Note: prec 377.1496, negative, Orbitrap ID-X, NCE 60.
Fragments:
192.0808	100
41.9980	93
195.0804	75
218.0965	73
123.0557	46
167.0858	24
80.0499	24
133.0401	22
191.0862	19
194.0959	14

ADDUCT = [M-H]-
CANDIDATE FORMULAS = C15H19FN8O3 (+1.2 ppm), C9H25Cl2FN10O (-1.4 ppm), C14H23F5N2O4 (-2.4 ppm), C22H22N2O4 (-2.9 ppm), C13H24FN6O4P (-3.2 ppm); 49 CHNOPSFCl formulas within 5 ppm
FORMULA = C22H22N2O4
FRAGMENTS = 195.0804 C14H11O-, 167.0858 C13H11-, 123.0557 C6H7N2O-
CLASS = Benzene and substituted derivatives / Diphenylmethanes
SMILES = COC(c1ccccc1)(c1ccccc1)C(Oc1nc(C)cc(C)n1)C(=O)O
NAME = Ambrisentan
